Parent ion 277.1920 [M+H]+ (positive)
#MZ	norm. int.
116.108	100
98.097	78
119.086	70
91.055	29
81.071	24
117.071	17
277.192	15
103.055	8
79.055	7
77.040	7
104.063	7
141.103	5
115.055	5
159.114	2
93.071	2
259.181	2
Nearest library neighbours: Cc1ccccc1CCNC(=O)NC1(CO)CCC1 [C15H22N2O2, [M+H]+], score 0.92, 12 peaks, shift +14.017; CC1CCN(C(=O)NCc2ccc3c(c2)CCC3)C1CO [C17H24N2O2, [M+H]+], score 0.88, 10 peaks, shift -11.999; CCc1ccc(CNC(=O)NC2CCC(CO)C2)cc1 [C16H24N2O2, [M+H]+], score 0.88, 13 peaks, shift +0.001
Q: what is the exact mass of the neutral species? 276.1838
Chemical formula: C16H24N2O2
Which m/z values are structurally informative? 91.055 = benzyl/tropylium; 77.040 = phenyl
Structure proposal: Cc1ccccc1C(C)NC(=O)NC1CCCCC1O
Which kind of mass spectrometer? Bruker timsTOF Pro 2
Which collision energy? stepped 20/40/60 eV
